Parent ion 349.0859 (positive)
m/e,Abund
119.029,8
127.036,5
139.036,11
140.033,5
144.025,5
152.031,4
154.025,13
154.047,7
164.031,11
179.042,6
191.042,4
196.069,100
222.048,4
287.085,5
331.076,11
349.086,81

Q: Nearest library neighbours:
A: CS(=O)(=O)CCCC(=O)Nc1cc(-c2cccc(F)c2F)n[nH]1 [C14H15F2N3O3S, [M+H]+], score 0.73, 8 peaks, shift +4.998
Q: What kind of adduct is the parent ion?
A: [M+H]+
Q: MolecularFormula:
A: C14H10F2N6O3
Q: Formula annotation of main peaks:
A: 331.076 C14H9F2N6O2+, 287.085 C13H9F2N6+, 222.048 C10H6F2N3O+, 196.069 C9H8F2N3+, 179.042 C9H5F2N2+, 164.031 C9H4F2N+, 154.025 C5H4N3O3+, 144.025 C9H3FN+
Q: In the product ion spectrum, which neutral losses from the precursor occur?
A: H2O (water) to 331.076
Q: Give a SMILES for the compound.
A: [O-][N+](=O)c1c(C(=O)Nc2cc(-c3cccc(F)c3F)n[nH]2)n[nH]c1C
Q: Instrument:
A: Bruker timsTOF Pro 2
Q: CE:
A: stepped 20/40/60 eV
Q: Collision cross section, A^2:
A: 177.6
